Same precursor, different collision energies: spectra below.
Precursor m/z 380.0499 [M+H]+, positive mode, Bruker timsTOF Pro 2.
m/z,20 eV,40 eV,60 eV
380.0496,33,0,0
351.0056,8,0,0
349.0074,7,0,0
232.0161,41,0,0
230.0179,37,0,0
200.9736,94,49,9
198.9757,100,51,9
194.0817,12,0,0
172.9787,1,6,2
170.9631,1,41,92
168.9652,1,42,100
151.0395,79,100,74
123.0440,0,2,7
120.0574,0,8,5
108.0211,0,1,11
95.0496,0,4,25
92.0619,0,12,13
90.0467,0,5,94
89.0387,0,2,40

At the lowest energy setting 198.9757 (C8H8BrO+) is the base peak; at the highest, 168.9652 (C7H6Br+) is.
Assigned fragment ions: 230.0179 C9H13BrNO+, 198.9757 C8H8BrO+, 194.0817 C10H12NO3+, 168.9652 C7H6Br+, 151.0395 C8H7O3+, 108.0211 C6H4O2+, 95.0496 C6H7O+, 92.0619 C7H8+
Based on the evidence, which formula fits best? C17H18BrNO4
Enter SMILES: COc1ccc(C(=O)N(C)Cc2cc(Br)ccc2OC)c(O)c1
Name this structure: N-[(5-bromo-2-methoxyphenyl)methyl]-2-hydroxy-4-methoxy-N-methylbenzamide
